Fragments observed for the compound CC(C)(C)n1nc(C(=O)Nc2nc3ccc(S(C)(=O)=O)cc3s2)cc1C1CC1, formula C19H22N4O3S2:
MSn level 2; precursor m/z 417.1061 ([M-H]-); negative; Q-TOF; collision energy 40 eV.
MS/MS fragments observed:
226.9961|100
361.0444|53
417.1063|12
338.1211|5
282.0579|2
